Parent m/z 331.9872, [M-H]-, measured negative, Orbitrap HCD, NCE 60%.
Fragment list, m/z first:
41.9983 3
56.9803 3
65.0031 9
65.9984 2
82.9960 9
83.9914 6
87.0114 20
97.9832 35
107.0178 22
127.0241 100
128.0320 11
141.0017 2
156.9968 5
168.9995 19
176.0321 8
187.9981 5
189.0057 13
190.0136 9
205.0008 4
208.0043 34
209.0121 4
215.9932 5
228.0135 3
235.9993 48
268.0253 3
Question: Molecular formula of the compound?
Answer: C12H9F2NO4S2
Question: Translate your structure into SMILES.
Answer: S(=O)(=O)(Nc1cc(F)ccc1F)c1ccsc1C(=O)OC
